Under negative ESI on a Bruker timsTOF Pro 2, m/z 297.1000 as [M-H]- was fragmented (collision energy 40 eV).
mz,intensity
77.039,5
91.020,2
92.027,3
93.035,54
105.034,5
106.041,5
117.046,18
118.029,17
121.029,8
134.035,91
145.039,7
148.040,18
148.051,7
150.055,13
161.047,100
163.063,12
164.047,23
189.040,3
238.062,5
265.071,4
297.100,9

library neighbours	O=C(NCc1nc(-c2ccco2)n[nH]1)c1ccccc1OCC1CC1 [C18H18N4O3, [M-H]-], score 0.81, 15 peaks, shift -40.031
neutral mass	298.1066
formula	C15H14N4O3
smiles	COc1ccccc1C(=O)NCc1nc(-c2ccco2)n[nH]1
